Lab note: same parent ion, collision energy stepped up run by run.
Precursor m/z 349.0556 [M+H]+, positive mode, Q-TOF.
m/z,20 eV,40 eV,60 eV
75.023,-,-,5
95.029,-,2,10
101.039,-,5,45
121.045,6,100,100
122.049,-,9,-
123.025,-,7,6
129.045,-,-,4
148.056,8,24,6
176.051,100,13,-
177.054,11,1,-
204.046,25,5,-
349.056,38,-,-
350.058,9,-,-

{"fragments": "204.046 C11H7FNO2+, 148.056 C9H7FN+", "formula": "C17H11ClF2N2O2", "smiles": "n1c(CC(=O)Nc2cc(F)ccc2Cl)coc1-c1ccc(F)cc1"}
